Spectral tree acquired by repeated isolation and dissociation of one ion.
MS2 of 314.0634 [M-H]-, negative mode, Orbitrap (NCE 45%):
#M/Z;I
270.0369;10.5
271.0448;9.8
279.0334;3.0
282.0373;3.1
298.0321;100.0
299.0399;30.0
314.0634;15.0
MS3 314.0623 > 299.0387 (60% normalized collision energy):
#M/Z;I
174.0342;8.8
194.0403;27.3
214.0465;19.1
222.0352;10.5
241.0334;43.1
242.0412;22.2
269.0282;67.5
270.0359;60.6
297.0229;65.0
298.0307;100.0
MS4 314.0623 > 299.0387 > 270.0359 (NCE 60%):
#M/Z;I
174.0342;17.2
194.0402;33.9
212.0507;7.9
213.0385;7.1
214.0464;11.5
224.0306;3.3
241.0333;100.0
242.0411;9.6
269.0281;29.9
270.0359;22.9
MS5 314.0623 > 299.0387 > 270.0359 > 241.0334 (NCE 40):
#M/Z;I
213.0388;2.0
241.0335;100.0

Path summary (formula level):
C17H10F2NO3- -(CH3)-> C16H7F2NO3- -(CHO)-> C15H6F2NO2- -(CHO)-> C14H5F2NO-
Composition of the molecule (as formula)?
C17H11F2NO3
Compound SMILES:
COc1ccc(C(=O)c2c[nH]c3cc(F)c(F)cc3c2=O)cc1
